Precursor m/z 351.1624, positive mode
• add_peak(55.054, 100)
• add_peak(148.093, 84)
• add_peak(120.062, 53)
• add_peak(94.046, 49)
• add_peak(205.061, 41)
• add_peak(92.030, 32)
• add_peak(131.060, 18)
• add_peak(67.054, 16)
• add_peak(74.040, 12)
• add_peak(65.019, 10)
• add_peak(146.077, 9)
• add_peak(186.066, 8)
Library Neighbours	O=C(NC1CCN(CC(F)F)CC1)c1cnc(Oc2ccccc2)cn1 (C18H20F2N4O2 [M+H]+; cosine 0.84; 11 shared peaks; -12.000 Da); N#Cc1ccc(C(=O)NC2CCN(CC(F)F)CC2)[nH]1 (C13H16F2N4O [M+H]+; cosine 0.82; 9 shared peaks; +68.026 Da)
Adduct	[M+H]+
Neutral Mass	350.1554
Formula	C17H20F2N4O2
Groups	amide; tertiary amine; pyridine; piperidine
Smiles	Cc1cc(-c2nc(C(=O)NC3CCN(CC(F)F)CC3)co2)ccn1
Instrument	Orbitrap ID-X
Collision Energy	60% (normalized)
